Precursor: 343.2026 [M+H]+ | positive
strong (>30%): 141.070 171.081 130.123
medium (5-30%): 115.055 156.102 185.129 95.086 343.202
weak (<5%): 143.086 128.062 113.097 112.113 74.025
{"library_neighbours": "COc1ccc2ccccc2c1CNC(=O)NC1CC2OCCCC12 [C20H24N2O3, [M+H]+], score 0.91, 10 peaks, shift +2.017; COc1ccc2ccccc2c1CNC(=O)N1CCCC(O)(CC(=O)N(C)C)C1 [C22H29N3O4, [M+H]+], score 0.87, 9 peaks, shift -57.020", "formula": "C20H26N2O3", "smiles": "COc1ccc2ccccc2c1CNC(=O)NCC1CCCC(C)O1", "instrument": "Bruker timsTOF Pro 2", "collision_energy": "20/40/60 eV combined", "ccs": "182.0"}
